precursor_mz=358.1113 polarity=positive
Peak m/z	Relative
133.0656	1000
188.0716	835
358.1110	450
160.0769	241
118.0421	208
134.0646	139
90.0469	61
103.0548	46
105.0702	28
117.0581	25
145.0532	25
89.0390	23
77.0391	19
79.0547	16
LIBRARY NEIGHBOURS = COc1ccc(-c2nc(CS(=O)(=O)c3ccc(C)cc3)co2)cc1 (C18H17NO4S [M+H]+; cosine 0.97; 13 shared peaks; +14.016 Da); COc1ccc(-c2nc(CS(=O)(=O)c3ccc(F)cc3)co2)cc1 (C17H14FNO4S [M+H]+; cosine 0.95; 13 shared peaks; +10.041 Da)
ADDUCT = [M+H]+
FORMULA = C19H19NO4S
PRECURSOR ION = C19H20NO4S+
RDBE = 11
GROUPS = sulfone, methoxy, benzene ring
SMILES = O=S(=O)(Cc1coc(-c2ccc(OC)cc2)n1)c1ccc(C)cc1C
NAME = 4-[(2,4-dimethylbenzenesulfonyl)methyl]-2-(4-methoxyphenyl)-1,3-oxazole
INSTRUMENT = Bruker timsTOF Pro 2
COLLISION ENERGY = stepped 20/40/60 eV
CCS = 186.1
